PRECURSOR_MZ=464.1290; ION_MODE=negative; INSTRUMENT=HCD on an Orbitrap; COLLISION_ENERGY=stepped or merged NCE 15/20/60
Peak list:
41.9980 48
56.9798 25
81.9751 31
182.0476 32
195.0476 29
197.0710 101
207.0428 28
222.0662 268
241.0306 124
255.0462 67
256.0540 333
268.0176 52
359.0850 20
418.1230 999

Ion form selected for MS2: [M+HCOO]-. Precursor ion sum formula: C24H22N3O5S-. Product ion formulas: 418.1230 C23H20N3O3S-, 268.0176 C13H6N3O2S-, 256.0540 C13H10N3OS-, 222.0662 C13H8N3O-, 41.9980 CNO-. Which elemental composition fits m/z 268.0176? C13H6N3O2S-. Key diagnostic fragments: 41.9980 = cyanate. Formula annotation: C23H21N3O3S. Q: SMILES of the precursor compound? c12ncccc1C(=O)N(C)c1ccc(NC(=O)CCc3cccc(OC)c3)cc1S2.
